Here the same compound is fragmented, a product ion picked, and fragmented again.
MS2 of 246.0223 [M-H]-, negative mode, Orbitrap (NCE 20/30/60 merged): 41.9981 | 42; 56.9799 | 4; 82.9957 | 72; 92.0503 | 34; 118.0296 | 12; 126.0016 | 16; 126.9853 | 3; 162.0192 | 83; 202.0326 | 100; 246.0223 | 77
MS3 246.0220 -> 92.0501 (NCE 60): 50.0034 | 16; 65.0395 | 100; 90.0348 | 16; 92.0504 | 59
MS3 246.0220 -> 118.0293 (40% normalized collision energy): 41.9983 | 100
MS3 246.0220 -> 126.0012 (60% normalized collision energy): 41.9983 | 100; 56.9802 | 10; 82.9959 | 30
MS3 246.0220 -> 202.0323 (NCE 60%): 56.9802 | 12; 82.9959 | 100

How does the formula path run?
C12H8NO3S- -(C6H2O3S)-> C6H6N-
C12H8NO3S- -(C5H4O2S)-> C7H4NO-
C12H8NO3S- -(C7H4O2)-> C5H4NOS-
C12H8NO3S- -(CO2)-> C11H8NOS-
{"formula": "C12H9NO3S", "smiles": "c1ccc(C(=O)O)cc1NC(=O)c1cccs1"}
